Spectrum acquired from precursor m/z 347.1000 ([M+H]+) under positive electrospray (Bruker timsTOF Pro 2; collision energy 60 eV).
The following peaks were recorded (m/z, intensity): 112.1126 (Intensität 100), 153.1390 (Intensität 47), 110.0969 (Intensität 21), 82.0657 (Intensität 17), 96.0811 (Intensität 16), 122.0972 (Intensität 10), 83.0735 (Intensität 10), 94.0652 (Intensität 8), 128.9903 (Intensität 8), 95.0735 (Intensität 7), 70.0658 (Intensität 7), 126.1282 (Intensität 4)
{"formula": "C15H20ClFN2O2S", "groups": "tertiary amine; sulfonamide; benzene ring; piperidine; pyrrolidine; aryl fluoride; aryl chloride", "smiles": "CN1CCC2(CC1)CCN(S(=O)(=O)c1cc(F)cc(Cl)c1)C2", "name": "2-(3-chloro-5-fluorobenzenesulfonyl)-8-methyl-2,8-diazaspiro[4.5]decane"}
